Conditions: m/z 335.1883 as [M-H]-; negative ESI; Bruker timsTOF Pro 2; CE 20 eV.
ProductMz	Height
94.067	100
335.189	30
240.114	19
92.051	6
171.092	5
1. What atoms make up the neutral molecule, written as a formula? C20H24N4O
2. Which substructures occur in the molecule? amide, nitrile, benzene ring, pyrazole
3. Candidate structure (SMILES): Cc1cc(C)n(-c2ccc(C(C)NC(=O)C3(C#N)CCCC3)cc2)n1
4. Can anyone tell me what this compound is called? 1-cyano-N-{1-[4-(3,5-dimethyl-1H-pyrazol-1-yl)phenyl]ethyl}cyclopentane-1-carboxamide
